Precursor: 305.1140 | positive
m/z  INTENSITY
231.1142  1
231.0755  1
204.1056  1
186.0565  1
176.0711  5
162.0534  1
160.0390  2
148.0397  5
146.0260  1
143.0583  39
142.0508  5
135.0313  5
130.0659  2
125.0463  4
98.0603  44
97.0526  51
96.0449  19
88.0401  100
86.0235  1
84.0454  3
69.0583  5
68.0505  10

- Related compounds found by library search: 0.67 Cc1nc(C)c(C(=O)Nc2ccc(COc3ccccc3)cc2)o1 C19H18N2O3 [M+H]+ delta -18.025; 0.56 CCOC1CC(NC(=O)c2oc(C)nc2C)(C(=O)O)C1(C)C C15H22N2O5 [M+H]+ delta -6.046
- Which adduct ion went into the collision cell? [M+H]+
- Which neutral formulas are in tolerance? C9H22Cl2N4O3 (-0.6 ppm), C15H22ClFOS (+1.1 ppm), C15H16N2O5 (+2.6 ppm), C14H21ClO5 (-3.4 ppm), C15H19ClF2O2 (+8.4 ppm); 49 CHNOPSFCl formulas within 10 ppm
- Elemental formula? C15H16N2O5
- Proposed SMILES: O=C1C(Oc2ccc(C#N)cc2OCC)CCN1CC(=O)O
- Instrument: Bruker timsTOF Pro 2
- CE: 40 eV
- CCS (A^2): 172.5
